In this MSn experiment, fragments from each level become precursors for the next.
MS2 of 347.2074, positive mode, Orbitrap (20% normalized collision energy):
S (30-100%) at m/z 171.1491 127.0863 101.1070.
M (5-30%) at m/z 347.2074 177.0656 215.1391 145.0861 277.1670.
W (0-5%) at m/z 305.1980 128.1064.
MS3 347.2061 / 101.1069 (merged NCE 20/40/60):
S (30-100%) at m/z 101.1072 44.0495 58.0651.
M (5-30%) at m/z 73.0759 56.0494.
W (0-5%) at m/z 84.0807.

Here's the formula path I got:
C18H27N4O3+, minus C13H14N2O3 gives C5H13N2+
Q: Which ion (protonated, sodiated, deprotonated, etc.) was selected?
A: [M+H]+
Q: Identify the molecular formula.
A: C18H26N4O3
Q: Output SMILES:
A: CC(=O)Nc1cccc(NC(=O)N2CCCN(C(=O)C(C)C)CC2)c1
